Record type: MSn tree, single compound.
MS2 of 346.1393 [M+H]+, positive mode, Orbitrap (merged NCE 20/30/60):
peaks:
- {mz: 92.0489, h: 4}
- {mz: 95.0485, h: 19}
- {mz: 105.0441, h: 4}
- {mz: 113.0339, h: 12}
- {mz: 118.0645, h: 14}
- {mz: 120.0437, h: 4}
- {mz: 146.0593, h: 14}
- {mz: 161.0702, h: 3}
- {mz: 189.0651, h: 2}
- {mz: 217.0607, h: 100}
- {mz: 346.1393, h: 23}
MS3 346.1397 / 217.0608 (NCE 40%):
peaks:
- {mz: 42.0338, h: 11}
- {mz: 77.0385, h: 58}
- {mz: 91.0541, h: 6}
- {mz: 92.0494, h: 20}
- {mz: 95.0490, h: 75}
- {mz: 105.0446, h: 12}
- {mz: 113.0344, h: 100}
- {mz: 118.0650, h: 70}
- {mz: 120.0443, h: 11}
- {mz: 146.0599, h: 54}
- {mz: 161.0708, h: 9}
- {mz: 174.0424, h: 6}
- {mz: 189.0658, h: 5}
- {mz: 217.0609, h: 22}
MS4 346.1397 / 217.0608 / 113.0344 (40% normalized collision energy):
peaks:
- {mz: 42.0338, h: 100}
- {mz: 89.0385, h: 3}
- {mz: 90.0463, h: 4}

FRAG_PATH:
C17H20N3O5+, minus C6H11NO2 gives C11H9N2O3+, minus C7H4O gives C4H5N2O2+
FORMULA	C17H19N3O5
SMILES	CC1(c2cccc(C(=O)N3CC4COCC(C3)O4)c2)NC(=O)NC1=O
